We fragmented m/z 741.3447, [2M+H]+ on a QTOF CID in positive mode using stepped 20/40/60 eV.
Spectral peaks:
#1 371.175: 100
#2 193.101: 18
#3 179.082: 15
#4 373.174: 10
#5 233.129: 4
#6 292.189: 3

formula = C16H26N4O4S
precursor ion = C32H53N8O8S2+
smiles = CC1Cc2c(C(=O)N3CCN(S(C)(=O)=O)C(C)(C)C3)n[nH]c2C(C)O1
